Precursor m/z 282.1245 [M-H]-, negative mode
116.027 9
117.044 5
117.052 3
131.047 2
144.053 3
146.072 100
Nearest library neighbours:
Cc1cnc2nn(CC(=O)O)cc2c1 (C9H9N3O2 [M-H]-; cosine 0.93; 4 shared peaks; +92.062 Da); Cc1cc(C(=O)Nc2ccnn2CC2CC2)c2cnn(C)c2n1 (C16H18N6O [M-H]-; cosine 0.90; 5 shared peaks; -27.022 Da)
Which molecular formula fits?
C16H17N3O2
Top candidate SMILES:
COc1ccc(CN(C)c2nc(C)ccc2C#N)cc1O
Proposed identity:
2-{[(3-hydroxy-4-methoxyphenyl)methyl](methyl)amino}-6-methylpyridine-3-carbonitrile
Which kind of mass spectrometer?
Bruker timsTOF Pro 2
Which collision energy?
40 eV
Collision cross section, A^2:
174.7
